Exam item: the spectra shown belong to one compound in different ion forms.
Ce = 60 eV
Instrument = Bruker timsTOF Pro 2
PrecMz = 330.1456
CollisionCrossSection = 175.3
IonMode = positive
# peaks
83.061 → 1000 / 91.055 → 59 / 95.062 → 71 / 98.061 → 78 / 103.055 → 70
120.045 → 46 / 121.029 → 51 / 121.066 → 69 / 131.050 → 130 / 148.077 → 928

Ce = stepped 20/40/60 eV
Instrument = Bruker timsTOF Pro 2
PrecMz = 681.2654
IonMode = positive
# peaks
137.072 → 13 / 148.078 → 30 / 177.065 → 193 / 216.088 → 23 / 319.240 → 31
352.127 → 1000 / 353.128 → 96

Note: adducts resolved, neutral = 329.1383 from 330.1456 as [M+H]+, 329.1381 from 681.2654 as [2M+Na]+.
Question: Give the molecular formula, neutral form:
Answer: C17H19N3O4
Question: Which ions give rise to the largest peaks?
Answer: from the [M+H]+ precursor, 148.077 C9H10NO+; 131.050 C9H7O+; 98.061 C5H8NO+; 95.062 C5H7N2+; 83.061 C4H7N2+
Question: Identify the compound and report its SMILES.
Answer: Cc1cnn(CCC(=O)N2CCOc3ccccc3C2C(=O)O)c1
